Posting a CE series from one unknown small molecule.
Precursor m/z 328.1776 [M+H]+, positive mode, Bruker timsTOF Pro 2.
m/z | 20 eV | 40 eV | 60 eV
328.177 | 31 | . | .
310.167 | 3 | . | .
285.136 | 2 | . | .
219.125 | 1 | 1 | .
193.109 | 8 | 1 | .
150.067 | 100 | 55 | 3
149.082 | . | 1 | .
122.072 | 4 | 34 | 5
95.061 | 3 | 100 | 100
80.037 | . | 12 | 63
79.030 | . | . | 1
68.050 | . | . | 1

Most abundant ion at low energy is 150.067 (C7H8N3O+); at high energy it is 95.061 (C5H7N2+).
{"formula": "C17H21N5O2", "smiles": "c1nc(N(C)C)cnc1C(=O)N1CCN(c2ccccc2O)CC1"}
